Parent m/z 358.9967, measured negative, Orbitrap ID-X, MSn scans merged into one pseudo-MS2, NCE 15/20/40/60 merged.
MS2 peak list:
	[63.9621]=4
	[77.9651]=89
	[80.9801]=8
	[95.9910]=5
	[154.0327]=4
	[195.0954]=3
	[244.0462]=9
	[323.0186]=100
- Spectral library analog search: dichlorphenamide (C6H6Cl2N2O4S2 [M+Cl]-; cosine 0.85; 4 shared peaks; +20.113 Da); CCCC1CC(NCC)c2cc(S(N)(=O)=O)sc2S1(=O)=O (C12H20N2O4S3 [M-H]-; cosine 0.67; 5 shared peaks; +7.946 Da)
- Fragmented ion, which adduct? [M+Cl]-
- Formula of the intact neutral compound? C10H16N2O4S3
- Assigned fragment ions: 323.0186 C10H15N2O4S3-, 244.0462 C10H14NO2S2-, 80.9801 C4HS-, 77.9651 NO2S-, 63.9621 O2S-
- Report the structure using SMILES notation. CCNC1CC(C)S(=O)(=O)c2sc(S(N)(=O)=O)cc21
- Identify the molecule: dorzolamide
